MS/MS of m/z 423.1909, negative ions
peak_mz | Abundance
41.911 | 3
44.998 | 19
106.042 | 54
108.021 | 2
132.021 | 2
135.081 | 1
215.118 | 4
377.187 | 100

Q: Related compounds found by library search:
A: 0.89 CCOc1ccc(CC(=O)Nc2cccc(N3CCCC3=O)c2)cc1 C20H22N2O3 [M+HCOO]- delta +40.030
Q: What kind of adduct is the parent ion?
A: [M+HCOO]-
Q: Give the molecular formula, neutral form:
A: C23H26N2O3
Q: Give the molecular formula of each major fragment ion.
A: 215.118 C13H15N2O-; 106.042 C7H6O-
Q: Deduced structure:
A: CCOc1ccc(CC(=O)Nc2ccc3c(c2)CCCN3C(=O)C2CC2)cc1
Q: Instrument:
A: Orbitrap ID-X
Q: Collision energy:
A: stepped or merged NCE 15/20/60
